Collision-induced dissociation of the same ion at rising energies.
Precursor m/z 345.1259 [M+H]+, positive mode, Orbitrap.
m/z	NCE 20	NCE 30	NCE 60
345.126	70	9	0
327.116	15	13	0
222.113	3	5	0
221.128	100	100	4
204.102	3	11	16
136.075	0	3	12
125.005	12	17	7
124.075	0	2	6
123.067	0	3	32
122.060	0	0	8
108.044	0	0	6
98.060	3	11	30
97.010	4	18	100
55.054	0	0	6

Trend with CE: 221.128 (C12H17N2O2+) dominant early, 97.010 (C5H5S+) dominant late.
1. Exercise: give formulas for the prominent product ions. 327.116 C18H19N2O2S+, 221.128 C12H17N2O2+, 204.102 C12H14NO2+, 136.075 C8H10NO+, 125.005 C6H5OS+, 123.067 C7H9NO+, 98.060 C5H8NO+, 97.010 C5H5S+
2. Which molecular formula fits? C18H20N2O3S
3. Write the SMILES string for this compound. COc1ccc(N2CC(CNC(=O)Cc3cccs3)CC2=O)cc1
